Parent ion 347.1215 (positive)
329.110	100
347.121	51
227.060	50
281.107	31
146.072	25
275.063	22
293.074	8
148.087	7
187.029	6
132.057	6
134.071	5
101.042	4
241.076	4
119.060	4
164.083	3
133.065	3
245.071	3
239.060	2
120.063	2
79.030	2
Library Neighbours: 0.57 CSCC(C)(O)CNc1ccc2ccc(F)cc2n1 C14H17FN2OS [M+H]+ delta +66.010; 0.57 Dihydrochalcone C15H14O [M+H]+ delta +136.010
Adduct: [M+H]+
Neutral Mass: 346.1133
Candidate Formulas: C13H22N4O3S2 (+2.6 ppm), C16H13F3N6 (-3.3 ppm), C12H24ClFN2O4S (+3.7 ppm), C12H18N4O8 (+5.1 ppm), C12H25Cl2FN4S (-5.4 ppm); 90 CHNOPSFCl formulas within 10 ppm
Formula: C13H22N4O3S2
Neutral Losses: H2O (water) to 329.110
Groups: alcohol; sulfonamide; thioether
Smiles: CSCC(C)(O)CNc1ccc(S(=O)(=O)NCC2CC2)nn1
Instrument: Bruker timsTOF Pro 2
Collision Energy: 20/40/60 eV combined
Ccs: 186.3
